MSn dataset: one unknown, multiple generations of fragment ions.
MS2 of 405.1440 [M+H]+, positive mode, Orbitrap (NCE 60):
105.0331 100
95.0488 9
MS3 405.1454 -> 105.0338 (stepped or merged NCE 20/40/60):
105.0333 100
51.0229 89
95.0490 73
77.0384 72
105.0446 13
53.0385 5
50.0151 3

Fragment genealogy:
C23H21N2O5+ -(C16H16N2O4)-> C7H5O+
Question: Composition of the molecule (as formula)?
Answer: C23H20N2O5
Question: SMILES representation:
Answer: c1cc(O)ccc1CC(NC(=O)c1ccccc1)C(=O)Nc1ccc(C(=O)O)cc1
Question: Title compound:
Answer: bentiromide
